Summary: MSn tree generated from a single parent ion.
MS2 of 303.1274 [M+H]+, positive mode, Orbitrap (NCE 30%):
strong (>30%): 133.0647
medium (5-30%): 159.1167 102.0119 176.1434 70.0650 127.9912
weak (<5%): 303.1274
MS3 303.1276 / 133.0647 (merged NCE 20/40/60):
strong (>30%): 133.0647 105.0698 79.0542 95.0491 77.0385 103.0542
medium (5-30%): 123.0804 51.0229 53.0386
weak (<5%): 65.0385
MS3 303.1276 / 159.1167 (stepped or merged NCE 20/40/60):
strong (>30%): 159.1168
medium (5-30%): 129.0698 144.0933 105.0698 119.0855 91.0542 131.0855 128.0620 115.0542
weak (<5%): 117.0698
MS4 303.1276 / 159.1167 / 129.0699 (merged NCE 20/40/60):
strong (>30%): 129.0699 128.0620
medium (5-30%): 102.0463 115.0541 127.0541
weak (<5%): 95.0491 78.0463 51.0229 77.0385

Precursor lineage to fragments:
C15H19N4OS+, minus C3H4N4OS gives C12H15+, minus C2H6 gives C10H9+
Formula	C15H18N4OS
Smiles	Cc1ccc(C)c(C2CCCN2C(=O)Nc2cnns2)c1
